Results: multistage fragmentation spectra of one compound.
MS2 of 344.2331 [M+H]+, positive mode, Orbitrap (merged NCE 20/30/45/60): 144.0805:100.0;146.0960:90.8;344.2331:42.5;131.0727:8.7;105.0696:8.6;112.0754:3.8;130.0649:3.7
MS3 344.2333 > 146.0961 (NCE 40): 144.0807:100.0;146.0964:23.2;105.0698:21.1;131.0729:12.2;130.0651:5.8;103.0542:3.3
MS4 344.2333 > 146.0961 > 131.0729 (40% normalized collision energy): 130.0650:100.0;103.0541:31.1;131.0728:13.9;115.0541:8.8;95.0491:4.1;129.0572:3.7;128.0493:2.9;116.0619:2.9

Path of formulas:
C20H30N3O2+ -(C10H18N2O2)-> C10H12N+ -(CH3)-> C9H9N+
FORMULA: C20H29N3O2
SMILES: CC(C)C(=O)N1CCC(C(=O)NC2CN(C)Cc3ccccc32)CC1
